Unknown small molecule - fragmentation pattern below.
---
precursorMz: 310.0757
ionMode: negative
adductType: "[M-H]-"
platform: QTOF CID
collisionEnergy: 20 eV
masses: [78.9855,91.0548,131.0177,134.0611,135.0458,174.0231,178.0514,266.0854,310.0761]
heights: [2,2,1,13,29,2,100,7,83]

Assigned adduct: [M-H]-. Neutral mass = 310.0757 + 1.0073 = 311.0830 Da.
How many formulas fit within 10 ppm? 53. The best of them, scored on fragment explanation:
C12H11F2N5O3 -0.1 ppm, 100%
C14H17NO5S +0.7 ppm, 100%
C12H19F2NO2S2 +1.4 ppm, 100%
C9H12F3N5O4 -3.7 ppm, 100%
Explained-intensity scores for C14H17NO5S and C12H11F2N5O3 are indistinguishable; the molecular formula is C14H17NO5S (+0.7 ppm, RDBE 7).
The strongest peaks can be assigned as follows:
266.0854 C13H16NO3S-, loss of carbon dioxide (CO2)
178.0514 C9H8NO3-, loss of C5H8O2S
135.0458 C8H7O2-, loss of C6H9NO3S
134.0611 C8H8NO-, loss of C6H8O4S
Formula C14H17NO5S - structure O=C(Cc1cccc(C(=O)O)c1)NC1CCCS(=O)(=O)C1.
